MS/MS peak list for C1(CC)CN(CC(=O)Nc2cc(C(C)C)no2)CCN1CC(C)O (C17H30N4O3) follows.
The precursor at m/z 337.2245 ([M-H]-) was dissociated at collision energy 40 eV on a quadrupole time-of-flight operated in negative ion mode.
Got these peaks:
abundant	108.0453 [C6H6NO-]	125.0717 [C6H9N2O-]	228.1718 [C11H22N3O2-]	268.1668 [C13H22N3O3-]	337.2250 [C17H29N4O3-]
less abundant	65.9986 [C3NO-]	94.0394 [C4H4N3-]	107.0608 [C6H7N2-]	141.0676 [C6H9N2O2-]
low abundance	81.0334 [C5H5O-]	109.0408 [C5H5N2O-]	183.0166
